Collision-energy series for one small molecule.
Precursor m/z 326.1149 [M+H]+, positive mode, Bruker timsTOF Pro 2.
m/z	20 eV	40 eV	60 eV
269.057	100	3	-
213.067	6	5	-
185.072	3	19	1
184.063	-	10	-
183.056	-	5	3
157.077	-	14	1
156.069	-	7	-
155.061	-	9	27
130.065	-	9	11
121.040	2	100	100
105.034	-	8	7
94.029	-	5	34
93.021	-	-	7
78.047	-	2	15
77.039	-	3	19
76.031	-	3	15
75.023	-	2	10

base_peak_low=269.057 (C14H9N2O4+); base_peak_high=121.040 (C6H5N2O+)
Which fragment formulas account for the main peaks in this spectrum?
269.057 C14H9N2O4+; 130.065 C9H8N+; 121.040 C6H5N2O+; 78.047 C6H6+; 77.039 C6H5+; 76.031 C6H4+; 75.023 C6H3+
Composition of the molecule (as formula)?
C17H15N3O4
Putative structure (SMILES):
n1oc(COc2cccc(C(=O)NC3CC3)c2)nc1-c1ccoc1
